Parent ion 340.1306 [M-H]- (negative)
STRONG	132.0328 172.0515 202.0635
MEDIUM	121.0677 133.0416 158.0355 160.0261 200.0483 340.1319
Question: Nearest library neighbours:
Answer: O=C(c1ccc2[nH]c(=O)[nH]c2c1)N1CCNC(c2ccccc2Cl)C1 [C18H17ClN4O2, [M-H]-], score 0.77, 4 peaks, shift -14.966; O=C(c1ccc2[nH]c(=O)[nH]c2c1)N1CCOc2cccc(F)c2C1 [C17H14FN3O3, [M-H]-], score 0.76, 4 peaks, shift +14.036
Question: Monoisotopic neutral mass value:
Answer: 341.1376
Question: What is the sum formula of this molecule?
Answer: C18H19N3O4
Question: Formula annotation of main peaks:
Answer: 202.0635 C10H8N3O2-, 200.0483 C10H6N3O2-, 172.0515 C9H6N3O-, 158.0355 C8H4N3O-, 133.0416 C7H5N2O-, 132.0328 C7H4N2O-, 121.0677 C8H9O-
Question: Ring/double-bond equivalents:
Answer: 11
Question: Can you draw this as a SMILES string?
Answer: CCc1ccc(C2COCCN2C(=O)c2ccc3[nH]c(=O)[nH]c3c2)o1
Question: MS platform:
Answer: Bruker timsTOF Pro 2
Question: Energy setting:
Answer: 40 eV
Question: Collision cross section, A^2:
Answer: 195.8
